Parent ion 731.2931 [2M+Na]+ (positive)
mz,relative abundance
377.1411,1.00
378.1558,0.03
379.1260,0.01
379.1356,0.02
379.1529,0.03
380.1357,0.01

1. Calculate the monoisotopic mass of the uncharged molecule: 354.1514
2. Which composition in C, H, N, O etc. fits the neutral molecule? C19H22N4OS
3. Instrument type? Bruker timsTOF Pro 2
4. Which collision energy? 60 eV
5. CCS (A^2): 262.6
